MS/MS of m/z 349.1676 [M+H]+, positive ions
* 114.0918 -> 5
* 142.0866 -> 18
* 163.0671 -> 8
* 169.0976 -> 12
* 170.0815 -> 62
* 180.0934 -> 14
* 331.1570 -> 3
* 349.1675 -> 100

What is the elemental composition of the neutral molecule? C17H21FN4O3
How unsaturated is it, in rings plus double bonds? 9
Molecular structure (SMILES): O=C(CN1CCCCC(O)C1=O)NCCc1nc2cc(F)ccc2[nH]1
Which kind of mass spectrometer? Bruker timsTOF Pro 2
Which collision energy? 20 eV
Collision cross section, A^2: 177.3
